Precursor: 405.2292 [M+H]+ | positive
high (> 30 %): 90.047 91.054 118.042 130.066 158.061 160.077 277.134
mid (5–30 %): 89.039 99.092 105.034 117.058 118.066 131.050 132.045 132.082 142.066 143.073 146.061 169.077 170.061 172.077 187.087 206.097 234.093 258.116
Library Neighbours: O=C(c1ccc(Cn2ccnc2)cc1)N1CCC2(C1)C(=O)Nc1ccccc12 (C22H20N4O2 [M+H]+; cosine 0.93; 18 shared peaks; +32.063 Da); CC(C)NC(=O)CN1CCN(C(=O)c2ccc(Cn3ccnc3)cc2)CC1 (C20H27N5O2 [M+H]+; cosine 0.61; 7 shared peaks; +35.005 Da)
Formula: C24H28N4O2
Diagnostic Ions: 91.054 = benzyl/tropylium
Rdbe: 13
Smiles: C1CN(Cc2ccc(C(=O)N3CCC4(C3)C(=O)Nc3ccccc34)cc2)CCN1C
Instrument: Bruker timsTOF Pro 2
Collision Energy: 60 eV
Ccs: 211.8
